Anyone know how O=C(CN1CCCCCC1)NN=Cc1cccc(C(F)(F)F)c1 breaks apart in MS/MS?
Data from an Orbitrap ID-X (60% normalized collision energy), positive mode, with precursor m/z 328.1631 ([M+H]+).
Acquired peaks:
peak_list = [(44.0496, 2.4, "C2H6N+"), (54.0338, 2.0, "C3H4N+"), (55.0543, 3.9, "C4H7+"), (58.0652, 38.9, "C3H8N+"), (112.1123, 100.0, "C7H14N+"), (146.0605, 7.8, "C9H8NO+"), (161.0326, 2.7)]
